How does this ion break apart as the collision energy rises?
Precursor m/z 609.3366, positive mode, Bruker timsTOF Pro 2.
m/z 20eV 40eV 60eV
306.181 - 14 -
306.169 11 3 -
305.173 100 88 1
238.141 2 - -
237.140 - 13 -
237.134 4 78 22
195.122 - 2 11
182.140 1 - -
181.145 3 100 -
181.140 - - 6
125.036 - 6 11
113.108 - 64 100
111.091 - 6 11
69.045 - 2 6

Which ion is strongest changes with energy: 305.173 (C14H21N6O2+) at the low end, 113.108 (C6H13N2+) at the high end.
What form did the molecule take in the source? [2M+H]+
Formula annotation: C14H20N6O2
Any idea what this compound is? 4-ethyl-3-(1H-imidazol-2-yl)-N-(5-methyl-1,2-oxazol-3-yl)piperazine-1-carboxamide
SMILES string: CCN1CCN(C(=O)Nc2cc(C)on2)CC1c1ncc[nH]1
